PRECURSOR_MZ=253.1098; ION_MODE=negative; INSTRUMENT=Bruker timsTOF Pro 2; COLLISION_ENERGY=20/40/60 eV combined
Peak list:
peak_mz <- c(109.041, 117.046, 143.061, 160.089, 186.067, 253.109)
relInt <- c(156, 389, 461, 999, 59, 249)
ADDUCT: [M-H]-
FORMULA: C14H14N4O
PRECURSOR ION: C14H13N4O-
GROUPS: amide; benzene ring; imidazole
SMILES: c1ccc2nc(C(C)NC(=O)c3ccc[nH]3)[nH]c2c1
NAME: N-[1-(1H-1,3-benzodiazol-2-yl)ethyl]-1H-pyrrole-2-carboxamide
